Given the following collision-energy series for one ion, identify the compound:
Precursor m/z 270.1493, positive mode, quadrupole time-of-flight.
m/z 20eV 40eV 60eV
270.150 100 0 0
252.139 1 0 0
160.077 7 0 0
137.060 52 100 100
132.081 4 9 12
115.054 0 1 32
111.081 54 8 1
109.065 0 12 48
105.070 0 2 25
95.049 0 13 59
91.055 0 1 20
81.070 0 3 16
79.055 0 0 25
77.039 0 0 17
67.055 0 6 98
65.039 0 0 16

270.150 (C17H20NO2+) is most intense at low collision energy but is overtaken by 137.060 (C8H9O2+) at high collision energy.
{"adduct": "[M+H]+", "fragments": "137.060 C8H9O2+; 132.081 C9H10N+; 115.054 C9H7+; 111.081 C7H11O+; 109.065 C7H9O+; 105.070 C8H9+; 95.049 C6H7O+; 91.055 C7H7+", "formula": "C17H19NO2", "smiles": "Cc1oc(C)c(C(=O)Nc2ccc3c(c2)CCC3)c1C"}
